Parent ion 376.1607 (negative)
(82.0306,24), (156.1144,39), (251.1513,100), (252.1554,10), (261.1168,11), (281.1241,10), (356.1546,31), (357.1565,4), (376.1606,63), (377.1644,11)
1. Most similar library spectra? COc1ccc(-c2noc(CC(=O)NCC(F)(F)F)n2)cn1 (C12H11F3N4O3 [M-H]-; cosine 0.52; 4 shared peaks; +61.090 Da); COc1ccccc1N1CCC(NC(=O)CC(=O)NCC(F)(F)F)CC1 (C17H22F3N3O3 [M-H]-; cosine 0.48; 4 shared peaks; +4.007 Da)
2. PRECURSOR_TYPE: [M-H]-
3. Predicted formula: C15H22F3N5O3
4. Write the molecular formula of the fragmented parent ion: C15H21F3N5O3-
5. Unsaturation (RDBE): 6
6. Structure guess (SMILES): Cc1cc(CN2CCN(C(C)C(=O)NC(=O)NCC(F)(F)F)CC2)no1
7. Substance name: 1-(2-{4-[(5-methyl-1,2-oxazol-3-yl)methyl]piperazin-1-yl}propanoyl)-3-(2,2,2-trifluoroethyl)urea
8. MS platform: Bruker timsTOF Pro 2
9. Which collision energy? 20 eV
10. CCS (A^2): 191.5
